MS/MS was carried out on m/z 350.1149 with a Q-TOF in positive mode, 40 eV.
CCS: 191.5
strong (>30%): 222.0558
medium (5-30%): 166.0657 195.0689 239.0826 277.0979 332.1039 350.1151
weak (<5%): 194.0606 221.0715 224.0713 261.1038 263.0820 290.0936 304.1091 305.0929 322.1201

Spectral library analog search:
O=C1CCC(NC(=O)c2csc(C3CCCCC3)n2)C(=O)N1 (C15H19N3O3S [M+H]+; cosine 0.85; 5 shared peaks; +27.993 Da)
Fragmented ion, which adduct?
[M+H]+
What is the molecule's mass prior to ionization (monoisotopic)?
349.1063
Determine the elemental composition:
C19H15N3O4
Which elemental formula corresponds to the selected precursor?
C19H16N3O4+
What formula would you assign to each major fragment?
277.0979 C17H13N2O2+, 239.0826 C14H11N2O2+, 222.0558 C14H8NO2+, 195.0689 C13H9NO+, 166.0657 C12H8N+
Putative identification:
N-(2,6-dioxopiperidin-3-yl)-2-phenyl-1,3-benzoxazole-6-carboxamide
Candidate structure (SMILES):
O=C1CCC(NC(=O)c2ccc3nc(-c4ccccc4)oc3c2)C(=O)N1
